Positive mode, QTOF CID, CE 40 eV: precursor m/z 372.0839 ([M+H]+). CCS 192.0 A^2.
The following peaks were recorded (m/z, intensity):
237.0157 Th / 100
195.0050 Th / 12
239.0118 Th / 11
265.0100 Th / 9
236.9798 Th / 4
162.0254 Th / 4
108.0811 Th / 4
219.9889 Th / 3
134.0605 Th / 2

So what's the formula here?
C18H17N3O2S2
Deduced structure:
Cc1cccc(NC(=O)Cc2nc3sc4c(c3c(=O)[nH]2)CCCS4)c1
